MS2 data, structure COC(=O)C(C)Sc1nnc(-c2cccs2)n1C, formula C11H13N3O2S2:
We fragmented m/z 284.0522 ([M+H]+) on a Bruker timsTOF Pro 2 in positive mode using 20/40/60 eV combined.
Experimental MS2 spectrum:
{"m_z": [284.053, 110.006, 198.015, 252.026, 124.022, 197.008, 224.032, 110.990, 196.000, 179.028, 139.033, 199.013, 108.998, 125.019, 151.033, 200.011, 98.006, 164.028, 97.011, 254.022], "rel": [100, 54, 45, 37, 32, 27, 20, 12, 11, 10, 9, 9, 8, 8, 6, 5, 5, 5, 4, 4]}
